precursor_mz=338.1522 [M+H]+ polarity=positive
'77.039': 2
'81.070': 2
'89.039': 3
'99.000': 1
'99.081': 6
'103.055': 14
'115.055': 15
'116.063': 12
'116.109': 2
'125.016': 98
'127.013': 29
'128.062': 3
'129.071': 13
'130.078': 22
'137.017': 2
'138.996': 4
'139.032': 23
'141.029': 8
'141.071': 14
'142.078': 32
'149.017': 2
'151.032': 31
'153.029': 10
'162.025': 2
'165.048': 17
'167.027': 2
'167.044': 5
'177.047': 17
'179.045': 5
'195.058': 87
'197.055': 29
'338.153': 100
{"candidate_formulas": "C18H24ClNO3 (+1.3 ppm), C14H25FNO5P (-1.5 ppm), C13H21F6NO2 (-8.1 ppm), C14H28NO4PS (-8.1 ppm), C14H20ClN7O (+9.3 ppm); 49 CHNOPSFCl formulas within 10 ppm", "formula": "C18H24ClNO3", "precursor_ion": "C18H25ClNO3+", "fragments": "195.058 C11H12ClO+; 151.032 C9H8Cl+; 142.078 C11H10+; 139.032 C8H8Cl+; 125.016 C7H6Cl+", "smiles": "CC(NC(=O)C1(c2ccccc2Cl)CCOCC1)C1CCCO1", "instrument": "Bruker timsTOF Pro 2", "collision_energy": "20/40/60 eV combined", "ccs": "171.1"}
